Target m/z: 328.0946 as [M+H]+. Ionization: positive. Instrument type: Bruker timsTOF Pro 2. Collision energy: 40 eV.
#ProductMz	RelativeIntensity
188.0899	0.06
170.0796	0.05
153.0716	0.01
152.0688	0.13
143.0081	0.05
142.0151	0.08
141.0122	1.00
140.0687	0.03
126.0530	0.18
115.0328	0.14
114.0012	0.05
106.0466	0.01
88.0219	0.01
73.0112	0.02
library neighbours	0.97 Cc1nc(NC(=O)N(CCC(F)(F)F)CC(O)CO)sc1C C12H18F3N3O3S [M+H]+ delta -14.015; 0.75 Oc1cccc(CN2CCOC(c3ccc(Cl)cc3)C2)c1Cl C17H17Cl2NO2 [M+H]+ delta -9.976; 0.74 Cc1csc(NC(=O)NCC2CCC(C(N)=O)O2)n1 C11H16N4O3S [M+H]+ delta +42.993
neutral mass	327.0864
candidate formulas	C14H18NO6P (+0.5 ppm), C11H16F3N3O3S (+2.7 ppm), C19H15F2NS (-6.1 ppm); 68 CHNOPSFCl formulas within 10 ppm
formula	C11H16F3N3O3S
precursor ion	C11H17F3N3O3S+
rdbe	4
smiles	Cc1csc(NC(=O)N(CCC(F)(F)F)CC(O)CO)n1
